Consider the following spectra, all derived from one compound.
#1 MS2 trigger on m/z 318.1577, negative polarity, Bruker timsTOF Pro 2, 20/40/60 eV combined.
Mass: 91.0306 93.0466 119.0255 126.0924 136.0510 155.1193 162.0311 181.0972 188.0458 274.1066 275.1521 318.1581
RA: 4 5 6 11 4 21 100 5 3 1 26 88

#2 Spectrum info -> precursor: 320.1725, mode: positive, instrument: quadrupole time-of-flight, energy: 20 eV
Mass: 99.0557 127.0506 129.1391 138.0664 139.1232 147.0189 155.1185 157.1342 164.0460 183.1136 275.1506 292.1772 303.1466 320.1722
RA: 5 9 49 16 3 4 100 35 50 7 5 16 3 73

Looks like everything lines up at 319.1650 from 318.1577 as [M-H]-, 319.1652 from 320.1725 as [M+H]+ neutral.
What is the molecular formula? C15H21N5O3
MS2 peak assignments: from the [M+H]+ precursor, 292.1772 C14H22N5O2+; 164.0460 C7H6N3O2+; 157.1342 C8H17N2O+; 155.1185 C8H15N2O+; 129.1391 C7H17N2+
Proposed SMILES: CC(C)CC1C(=O)NCCN1C(=O)Nc1cccc(C(N)=O)n1
